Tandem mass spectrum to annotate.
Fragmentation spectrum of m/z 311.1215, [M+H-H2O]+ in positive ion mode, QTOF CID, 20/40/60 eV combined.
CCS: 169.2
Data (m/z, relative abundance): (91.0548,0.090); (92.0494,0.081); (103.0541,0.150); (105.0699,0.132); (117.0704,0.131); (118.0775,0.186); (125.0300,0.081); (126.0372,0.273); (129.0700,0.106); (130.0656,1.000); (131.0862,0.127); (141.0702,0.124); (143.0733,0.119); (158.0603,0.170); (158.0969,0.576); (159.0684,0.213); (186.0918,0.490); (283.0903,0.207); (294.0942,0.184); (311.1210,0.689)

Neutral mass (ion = [M+H-H2O]+): 311.1215 + 17.0033 = 328.1248 Da.
A 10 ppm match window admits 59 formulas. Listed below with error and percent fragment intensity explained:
C9H22FN6O2PS +0.4 ppm, 100%
C18H20N2O2S +0.7 ppm, 100%
C8H18F2N8O2S +1.9 ppm, 100%
C15H21FN2O3S -2.8 ppm, 100%
While C18H20N2O2S and C8H18F2N8O2S explain an equal share of the peaks, the assignment goes to C18H20N2O2S (+0.7 ppm, RDBE 10).
Product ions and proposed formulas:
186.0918 C12H12NO+, loss of C6H7NS
159.0684 C10H9NO+, loss of C8H10NS
158.0969 C11H12N+, loss of C7H7NOS
130.0656 C9H8N+, loss of C9H11NOS
126.0372 C6H8NS+, loss of C12H11NO
Substructure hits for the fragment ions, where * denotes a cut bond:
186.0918 *CC(=O)NC1(c2ccccc2)CCC1
The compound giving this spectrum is 2-[(5-methylpyridin-2-yl)sulfinyl]-N-(1-phenylcyclobutyl)acetamide, C18H20N2O2S, SMILES Cc1ccc(S(=O)CC(=O)NC2(c3ccccc3)CCC2)nc1.
Stereochemistry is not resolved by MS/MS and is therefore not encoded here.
